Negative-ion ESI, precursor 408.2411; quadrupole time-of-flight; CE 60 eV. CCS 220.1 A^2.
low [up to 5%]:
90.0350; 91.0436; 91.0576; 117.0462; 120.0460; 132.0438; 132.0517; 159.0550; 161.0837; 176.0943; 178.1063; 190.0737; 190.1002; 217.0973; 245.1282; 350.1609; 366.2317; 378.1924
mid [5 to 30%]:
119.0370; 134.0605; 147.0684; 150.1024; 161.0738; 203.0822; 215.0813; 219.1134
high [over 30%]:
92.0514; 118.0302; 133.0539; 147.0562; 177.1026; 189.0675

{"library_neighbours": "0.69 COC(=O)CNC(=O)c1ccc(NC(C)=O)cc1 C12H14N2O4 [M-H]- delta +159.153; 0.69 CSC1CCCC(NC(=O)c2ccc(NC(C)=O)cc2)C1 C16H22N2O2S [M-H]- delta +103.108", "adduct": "[M-H]-", "neutral_mass": "409.2478", "formula": "C23H31N5O2", "smiles": "CCCN(C(=O)c1ccc(NC(C)=O)cc1)C1CCN(c2cc(C)nc(C)n2)CC1"}
